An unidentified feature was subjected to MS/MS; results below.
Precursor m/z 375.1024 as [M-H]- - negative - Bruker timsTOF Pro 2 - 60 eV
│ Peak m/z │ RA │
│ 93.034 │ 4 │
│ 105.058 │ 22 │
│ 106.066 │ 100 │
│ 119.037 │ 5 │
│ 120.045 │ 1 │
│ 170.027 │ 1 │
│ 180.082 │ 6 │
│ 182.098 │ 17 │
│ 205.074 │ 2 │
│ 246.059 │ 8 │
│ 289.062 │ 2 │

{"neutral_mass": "376.1093", "precursor_ion": "C18H19N2O5S-", "formula": "C18H20N2O5S", "rdbe": "10", "groups": "carboxylic acid; amide; aniline nitrogen; sulfonamide; benzene ring", "smiles": "Cc1cccc(NS(=O)(=O)c2cccc(C(=O)NCC(C)C(=O)O)c2)c1"}
